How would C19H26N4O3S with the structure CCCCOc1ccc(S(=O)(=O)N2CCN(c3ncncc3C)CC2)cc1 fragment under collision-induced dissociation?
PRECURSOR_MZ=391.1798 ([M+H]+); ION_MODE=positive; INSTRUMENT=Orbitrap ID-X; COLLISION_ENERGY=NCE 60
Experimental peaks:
High (30-100%):
109.076,110.071 [C5H8N3+],122.071 [C6H8N3+],150.102 [C8H12N3+]
Mid (5-30%):
109.028,121.039,123.079 [C6H9N3+],134.071 [C7H8N3+],136.087 [C7H10N3+],156.995 [C6H5O3S+],163.098 [C8H11N4+],177.114 [C9H13N4+]
